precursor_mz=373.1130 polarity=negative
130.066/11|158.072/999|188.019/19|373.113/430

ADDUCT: [M-H]-
CANDIDATE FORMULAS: C12H22Cl2F2N6O (+0.7 ppm), C18H19FN4O2S (-2.7 ppm), C20H23ClN2OS (-4.5 ppm), C22H19N2O2P (+5.0 ppm); 62 CHNOPSFCl formulas within 5 ppm
FORMULA: C18H19FN4O2S
PRECURSOR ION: C18H18FN4O2S-
FRAGMENTS: 158.072 C9H8N3-
GROUPS: sulfonamide; benzene ring; pyridine; pyrazole; aryl fluoride
SMILES: Cc1cc(F)ccc1S(=O)(=O)NCCn1nc(-c2cccnc2)cc1C
INSTRUMENT: Orbitrap ID-X
COLLISION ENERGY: merged NCE 20/45/60
